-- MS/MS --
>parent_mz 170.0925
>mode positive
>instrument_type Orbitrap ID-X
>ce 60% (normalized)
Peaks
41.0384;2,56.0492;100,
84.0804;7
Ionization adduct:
[M+H]+
What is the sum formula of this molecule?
C7H11N3O2
Structure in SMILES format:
CCc1c(C(=O)O)nnn1CC
